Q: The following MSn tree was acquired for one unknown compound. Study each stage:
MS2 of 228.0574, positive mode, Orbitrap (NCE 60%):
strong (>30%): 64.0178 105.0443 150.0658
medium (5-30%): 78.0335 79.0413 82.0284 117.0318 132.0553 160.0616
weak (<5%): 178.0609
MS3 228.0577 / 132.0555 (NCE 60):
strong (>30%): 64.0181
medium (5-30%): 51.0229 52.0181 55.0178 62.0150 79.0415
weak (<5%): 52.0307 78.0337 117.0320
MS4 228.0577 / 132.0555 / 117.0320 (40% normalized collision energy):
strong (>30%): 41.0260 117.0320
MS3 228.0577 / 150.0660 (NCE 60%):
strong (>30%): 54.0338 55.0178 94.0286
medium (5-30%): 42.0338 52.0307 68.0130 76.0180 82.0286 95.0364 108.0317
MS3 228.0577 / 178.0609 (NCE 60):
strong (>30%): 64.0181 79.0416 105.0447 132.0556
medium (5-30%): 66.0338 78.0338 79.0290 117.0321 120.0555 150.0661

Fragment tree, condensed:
C9H8F2N3O2+, minus C2H2F2O2 gives C7H6N3+, minus CH3 gives C6H3N3+
C9H8F2N3O2+, minus C2F2O gives C7H8N3O+
C9H8F2N3O2+, minus CF2 gives C8H8N3O2+
Ion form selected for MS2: [M+H]+. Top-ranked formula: C9H7F2N3O2. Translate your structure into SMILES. O=C(O)c1cc2c(cnn2C)nc1C(F)F.
